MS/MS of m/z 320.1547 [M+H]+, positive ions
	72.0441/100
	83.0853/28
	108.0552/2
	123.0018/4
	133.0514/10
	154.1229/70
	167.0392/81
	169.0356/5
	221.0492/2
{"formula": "C15H21N5OS", "fragments": "167.0392 C6H7N4S+, 154.1229 C9H16NO+, 133.0514 C6H5N4+, 83.0853 C6H11+, 72.0441 C3H6NO+", "name": "N-cyclohexyl-3-({1-methyl-1H-pyrazolo[3,4-d]pyrimidin-4-yl}sulfanyl)propanamide", "smiles": "Cn1ncc2c(SCCC(=O)NC3CCCCC3)ncnc21", "instrument": "Bruker timsTOF Pro 2", "collision_energy": "40 eV", "ccs": "179.8"}
